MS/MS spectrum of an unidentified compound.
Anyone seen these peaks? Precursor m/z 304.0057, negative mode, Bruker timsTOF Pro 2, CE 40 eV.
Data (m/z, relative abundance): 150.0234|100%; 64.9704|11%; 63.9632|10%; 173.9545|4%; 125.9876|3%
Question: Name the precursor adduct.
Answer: [M-H]-
Question: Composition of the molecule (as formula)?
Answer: C11H12ClNO5S
Question: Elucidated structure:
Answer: c1(Cl)ccc(C(=O)O)cc1S(=O)(=O)N1CCOCC1
Question: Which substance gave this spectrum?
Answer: 4-chloro-3-(morpholine-4-sulfonyl)benzoic acid
